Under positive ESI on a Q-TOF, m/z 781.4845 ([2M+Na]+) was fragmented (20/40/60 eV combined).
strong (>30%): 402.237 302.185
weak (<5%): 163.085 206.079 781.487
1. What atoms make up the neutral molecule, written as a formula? C20H33N3O4
2. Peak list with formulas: 402.237 C20H33N3NaO4+; 302.185 C15H25N3NaO2+; 163.085 C7H12N2NaO+
3. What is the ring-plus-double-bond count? 6
4. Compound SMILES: Cc1noc(C)c1CN(C)C(=O)C1(NC(=O)OC(C)(C)C)CCC(C)CC1
